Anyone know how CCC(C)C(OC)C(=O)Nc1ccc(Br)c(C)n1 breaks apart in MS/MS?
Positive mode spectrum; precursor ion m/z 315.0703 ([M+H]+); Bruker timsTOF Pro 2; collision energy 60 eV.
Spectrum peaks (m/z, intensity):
+++ >30% | 142.949	169.960 [C6H5BrN+]
++ 5-30% | 91.042 [C6H5N+]	90.034 [C6H4N+]	186.987 [C6H8BrN2+]	212.967 [C7H6BrN2O+]	116.934
+ <5% | 210.987 [C8H8BrN2+]	108.069 [C6H8N2+]	198.987 [C7H8BrN2+]	187.971
